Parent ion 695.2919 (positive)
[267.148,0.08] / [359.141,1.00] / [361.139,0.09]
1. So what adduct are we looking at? [2M+Na]+
2. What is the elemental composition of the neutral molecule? C17H24N2O3S
3. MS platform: Bruker timsTOF Pro 2
4. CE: 60 eV
5. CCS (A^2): 252.3
